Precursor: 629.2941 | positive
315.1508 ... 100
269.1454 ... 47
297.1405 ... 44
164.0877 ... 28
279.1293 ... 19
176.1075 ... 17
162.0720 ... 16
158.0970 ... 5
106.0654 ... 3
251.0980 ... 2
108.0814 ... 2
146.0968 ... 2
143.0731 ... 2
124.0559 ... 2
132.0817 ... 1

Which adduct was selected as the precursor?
[2M+H]+
Predicted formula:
C18H19FN2O2
Main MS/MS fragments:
315.1508 C18H20FN2O2+, 279.1293 C18H16FN2+, 269.1454 C17H18FN2+
Propose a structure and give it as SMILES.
O=C1C(Nc2cccc(CO)c2)CCCN1c1cccc(F)c1
MS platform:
Bruker timsTOF Pro 2
CE:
stepped 20/40/60 eV
CCS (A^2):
236.9
